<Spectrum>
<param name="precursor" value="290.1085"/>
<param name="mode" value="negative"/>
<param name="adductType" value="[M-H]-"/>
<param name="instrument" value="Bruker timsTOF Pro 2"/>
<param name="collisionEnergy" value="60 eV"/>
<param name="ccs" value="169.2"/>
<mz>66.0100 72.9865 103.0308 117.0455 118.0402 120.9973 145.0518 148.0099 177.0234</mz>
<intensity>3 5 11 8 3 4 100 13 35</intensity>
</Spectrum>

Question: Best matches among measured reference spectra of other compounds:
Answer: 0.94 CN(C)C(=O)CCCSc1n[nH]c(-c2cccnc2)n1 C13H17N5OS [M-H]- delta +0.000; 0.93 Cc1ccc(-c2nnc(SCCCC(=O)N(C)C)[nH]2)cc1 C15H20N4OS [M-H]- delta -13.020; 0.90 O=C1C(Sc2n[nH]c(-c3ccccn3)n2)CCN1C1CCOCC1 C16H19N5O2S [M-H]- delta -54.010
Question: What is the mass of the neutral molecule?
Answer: 291.1154
Question: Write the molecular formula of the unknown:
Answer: C13H17N5OS
Question: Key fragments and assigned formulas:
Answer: 177.0234 C7H5N4S-, 145.0518 C7H5N4-
Question: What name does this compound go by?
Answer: N,N-dimethyl-4-{[5-(pyridin-2-yl)-1H-1,2,4-triazol-3-yl]sulfanyl}butanamide
Question: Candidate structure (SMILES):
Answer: CN(C)C(=O)CCCSc1n[nH]c(-c2ccccn2)n1
